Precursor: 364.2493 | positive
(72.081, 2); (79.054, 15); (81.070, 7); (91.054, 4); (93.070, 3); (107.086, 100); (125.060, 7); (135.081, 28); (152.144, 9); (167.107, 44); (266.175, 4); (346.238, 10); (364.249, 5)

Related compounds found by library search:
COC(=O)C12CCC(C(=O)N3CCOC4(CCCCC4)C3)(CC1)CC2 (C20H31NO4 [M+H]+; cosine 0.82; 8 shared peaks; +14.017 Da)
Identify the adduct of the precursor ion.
[M+H]+
Elemental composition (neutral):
C21H33NO4
Proposed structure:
COC(=O)C12CCC(C(=O)N3CC(C)(C)OC4(CCCC4)C3)(CC1)CC2
What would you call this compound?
methyl 4-{7,7-dimethyl-6-oxa-9-azaspiro[4.5]decane-9-carbonyl}bicyclo[2.2.2]octane-1-carboxylate
MS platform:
Bruker timsTOF Pro 2
Collision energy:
40 eV
CCS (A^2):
190.9
